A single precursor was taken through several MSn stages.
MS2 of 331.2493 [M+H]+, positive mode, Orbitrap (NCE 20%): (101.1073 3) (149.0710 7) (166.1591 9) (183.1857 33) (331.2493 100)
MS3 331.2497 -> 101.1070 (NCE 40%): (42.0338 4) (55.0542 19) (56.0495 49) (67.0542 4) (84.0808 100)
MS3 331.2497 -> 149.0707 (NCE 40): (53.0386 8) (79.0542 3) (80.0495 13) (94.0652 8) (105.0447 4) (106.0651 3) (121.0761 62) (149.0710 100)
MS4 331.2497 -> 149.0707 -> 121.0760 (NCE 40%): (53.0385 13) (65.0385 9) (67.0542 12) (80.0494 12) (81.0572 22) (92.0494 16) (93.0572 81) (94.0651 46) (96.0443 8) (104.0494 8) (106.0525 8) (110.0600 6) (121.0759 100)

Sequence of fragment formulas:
C19H31N4O+ -(C14H18N2O)-> C5H13N2+
C19H31N4O+ -(C11H22N2)-> C8H9N2O+ -(CO)-> C7H9N2+
formula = C19H30N4O
smiles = Cc1ccc(NC(=O)NCC2CCCN2C2CCCCC2)c(C)n1
